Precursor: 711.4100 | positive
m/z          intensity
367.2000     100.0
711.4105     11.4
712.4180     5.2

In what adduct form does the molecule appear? [2M+Na]+. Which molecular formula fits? C20H28N2O3. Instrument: Bruker timsTOF Pro 2. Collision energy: 20 eV. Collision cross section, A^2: 266.9.
